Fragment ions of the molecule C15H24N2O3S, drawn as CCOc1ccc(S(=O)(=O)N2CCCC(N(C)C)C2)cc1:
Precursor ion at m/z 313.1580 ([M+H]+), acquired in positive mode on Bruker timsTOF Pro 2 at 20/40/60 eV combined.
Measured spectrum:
77.039:13[C6H5+] 82.066:2[C5H8N+] 91.055:10[C7H7+] 103.054:2[C8H7+] 109.029:15 121.065:30[C8H9O+] 137.060:13 149.072:12 185.027:76[C8H9O3S+] 214.054:8[C9H12NO3S+] 268.101:100[C13H18NO3S+] 313.159:92[C15H25N2O3S+]
CCS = 172.4
